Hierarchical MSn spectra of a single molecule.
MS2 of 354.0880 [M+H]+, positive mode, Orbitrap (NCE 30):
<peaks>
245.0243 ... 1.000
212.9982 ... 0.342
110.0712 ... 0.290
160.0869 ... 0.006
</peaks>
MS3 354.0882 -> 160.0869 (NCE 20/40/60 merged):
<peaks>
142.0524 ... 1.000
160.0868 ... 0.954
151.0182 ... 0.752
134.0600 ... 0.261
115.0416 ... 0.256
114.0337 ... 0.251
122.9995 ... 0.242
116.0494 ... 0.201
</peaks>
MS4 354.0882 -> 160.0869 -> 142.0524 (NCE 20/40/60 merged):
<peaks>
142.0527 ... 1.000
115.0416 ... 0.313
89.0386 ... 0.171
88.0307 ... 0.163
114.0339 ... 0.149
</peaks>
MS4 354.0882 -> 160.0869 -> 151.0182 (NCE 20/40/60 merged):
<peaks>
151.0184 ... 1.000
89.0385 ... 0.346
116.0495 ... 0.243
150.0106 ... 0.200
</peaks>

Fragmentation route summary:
C15H18Cl2N5O+ -(C6H8Cl2N2O)-> C9H10N3+ -(H4N)-> C9H6N2+
1. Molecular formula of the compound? C15H17Cl2N5O
2. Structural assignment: c1(N2CC(OC)CC2c2nnc3n2CCC3)ncc(Cl)cc1Cl
